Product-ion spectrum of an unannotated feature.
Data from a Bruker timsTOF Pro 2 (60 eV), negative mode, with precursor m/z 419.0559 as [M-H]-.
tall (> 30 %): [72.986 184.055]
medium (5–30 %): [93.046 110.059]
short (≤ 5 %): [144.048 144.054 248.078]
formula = C16H16ClF3N4O2S
smiles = O=C(NCc1ccc(Cl)c(C(F)(F)F)c1)Nc1nnc(C2CCOCC2)s1
